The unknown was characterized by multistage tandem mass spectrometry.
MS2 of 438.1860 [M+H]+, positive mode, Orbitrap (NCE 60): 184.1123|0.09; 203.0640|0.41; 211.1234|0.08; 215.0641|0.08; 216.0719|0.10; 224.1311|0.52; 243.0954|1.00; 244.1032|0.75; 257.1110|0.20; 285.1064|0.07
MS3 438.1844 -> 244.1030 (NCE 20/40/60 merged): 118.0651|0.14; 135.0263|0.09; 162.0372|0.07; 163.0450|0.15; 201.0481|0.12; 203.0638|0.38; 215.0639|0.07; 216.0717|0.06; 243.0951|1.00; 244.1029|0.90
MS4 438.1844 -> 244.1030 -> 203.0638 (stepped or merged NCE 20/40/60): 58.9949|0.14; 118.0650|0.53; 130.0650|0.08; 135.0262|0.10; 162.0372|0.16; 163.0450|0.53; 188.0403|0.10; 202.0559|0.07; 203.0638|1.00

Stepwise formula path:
C24H28N3O3S+ -(C10H12NO3)-> C14H16N2S+ -(C3H5)-> C11H11N2S+
1. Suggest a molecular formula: C24H27N3O3S
2. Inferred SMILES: COc1ccc(OC)c(NC(=O)CSC2=NC3(CCCC3)N=C2c2ccc(C)cc2)c1
